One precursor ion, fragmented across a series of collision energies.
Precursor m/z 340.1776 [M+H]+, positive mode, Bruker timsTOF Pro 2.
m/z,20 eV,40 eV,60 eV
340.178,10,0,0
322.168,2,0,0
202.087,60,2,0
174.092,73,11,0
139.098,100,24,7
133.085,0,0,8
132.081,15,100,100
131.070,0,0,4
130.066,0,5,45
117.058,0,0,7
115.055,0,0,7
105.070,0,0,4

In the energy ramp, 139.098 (C6H11N4+) starts as the base peak and 132.081 (C9H10N+) ends as it.
- Label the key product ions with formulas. 202.087 C12H12NO2+; 174.092 C11H12NO+; 139.098 C6H11N4+; 132.081 C9H10N+; 130.066 C9H8N+
- What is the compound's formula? C18H21N5O2
- Best-matching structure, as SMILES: CC(=O)N1Cc2ccccc2CC1C(=O)Nc1nnc(C)n1C1CC1
